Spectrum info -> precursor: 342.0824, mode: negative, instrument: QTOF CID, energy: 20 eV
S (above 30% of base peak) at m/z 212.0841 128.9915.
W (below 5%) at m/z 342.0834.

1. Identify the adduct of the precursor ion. [M-H]-
2. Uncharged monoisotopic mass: 343.0888
3. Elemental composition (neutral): C18H15ClFN3O
4. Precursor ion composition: C18H14ClFN3O-
5. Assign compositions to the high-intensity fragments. 212.0841 C12H10N3O-; 128.9915 C6H3ClF-
6. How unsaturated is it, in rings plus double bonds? 12
7. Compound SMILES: O=C(NCCc1cnn(-c2ccccc2)c1)c1cc(Cl)ccc1F
